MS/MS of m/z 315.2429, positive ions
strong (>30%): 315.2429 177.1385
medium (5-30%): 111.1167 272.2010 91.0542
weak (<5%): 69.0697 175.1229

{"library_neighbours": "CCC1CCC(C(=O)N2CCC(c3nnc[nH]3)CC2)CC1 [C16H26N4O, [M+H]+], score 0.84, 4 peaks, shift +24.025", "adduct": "[M+H]+", "formula": "C20H30N2O", "groups": "amide, tertiary amine, benzene ring, piperazine", "smiles": "CCC1CCC(C(=O)N2CCN(Cc3ccccc3)CC2)CC1", "instrument": "Orbitrap ID-X", "collision_energy": "20% (normalized)"}
